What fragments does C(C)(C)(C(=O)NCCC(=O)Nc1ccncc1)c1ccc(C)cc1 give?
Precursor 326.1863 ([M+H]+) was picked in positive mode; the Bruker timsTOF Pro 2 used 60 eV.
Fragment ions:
78.0342[6] [C5H4N+]  93.0705[5] [C7H9+]  95.0609[100] [C5H7N2+]  96.0448[9] [C5H6NO+]  105.0703[44]  133.1018[34] [C10H13+]
